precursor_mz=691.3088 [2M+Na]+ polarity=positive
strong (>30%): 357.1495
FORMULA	C17H20F2N4O
RDBE	9
INSTRUMENT	Bruker timsTOF Pro 2
COLLISION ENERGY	20 eV
CCS	236.1
